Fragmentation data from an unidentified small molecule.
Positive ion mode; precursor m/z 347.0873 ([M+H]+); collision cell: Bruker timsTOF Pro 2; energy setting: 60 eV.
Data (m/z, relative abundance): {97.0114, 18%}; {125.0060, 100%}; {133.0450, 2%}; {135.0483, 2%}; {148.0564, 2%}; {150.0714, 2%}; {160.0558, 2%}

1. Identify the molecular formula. C17H15FN2O3S
2. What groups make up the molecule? carboxylic acid, amide, benzene ring, indole, thiophene, aryl fluoride
3. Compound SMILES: Cc1ccsc1C(=O)NC(Cc1c[nH]c2cc(F)ccc12)C(=O)O
